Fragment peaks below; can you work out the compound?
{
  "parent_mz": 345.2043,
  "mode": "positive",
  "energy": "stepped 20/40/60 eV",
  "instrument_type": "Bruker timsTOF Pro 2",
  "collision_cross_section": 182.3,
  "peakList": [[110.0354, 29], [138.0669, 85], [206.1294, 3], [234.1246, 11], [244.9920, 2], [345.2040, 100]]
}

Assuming [M+H]+, subtracting the adduct gives 345.2043 - 1.0073 = 344.1970 Da for the neutral.
Filtering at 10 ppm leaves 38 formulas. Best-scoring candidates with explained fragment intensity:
C19H27F3O2 +2.1 ppm, 98%
C17H24N6O2 +2.8 ppm, 98%
C21H28O4 -5.0 ppm, 98%
C21H28O4 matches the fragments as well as C17H24N6O2; still, the formula is C17H24N6O2 (+2.8 ppm, RDBE 9).
Formulas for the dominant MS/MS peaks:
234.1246 C12H16N3O2+, loss of C5H9N3
138.0669 C6H8N3O+, loss of C11H17N3O
110.0354 C4H4N3O+, loss of C13H21N3O
Which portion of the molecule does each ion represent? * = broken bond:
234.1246 *C(=O)N1CC2CCCC2(c2nnc(CC)o2)C1
138.0669 *C(=O)c1nn(CC)nc1C
110.0354 *C(=O)c1nn(*)nc1C
Pretty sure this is CCc1nnc(C23CCCC2CN(C(=O)c2nn(CC)nc2C)C3)o1 - formula checks out as C17H24N6O2.
